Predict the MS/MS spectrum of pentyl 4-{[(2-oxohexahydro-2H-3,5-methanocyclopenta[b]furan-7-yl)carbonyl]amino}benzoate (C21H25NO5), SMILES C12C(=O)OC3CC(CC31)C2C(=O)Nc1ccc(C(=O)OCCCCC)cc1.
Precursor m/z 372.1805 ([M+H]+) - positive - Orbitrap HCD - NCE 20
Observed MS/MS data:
strong (>30%): 93.0697 120.0442 138.0549 183.0652 208.1333 302.1028
medium (5-30%): 284.0926 306.1339 354.1702 372.1808
weak (<5%): 165.0546 233.0959 288.1234
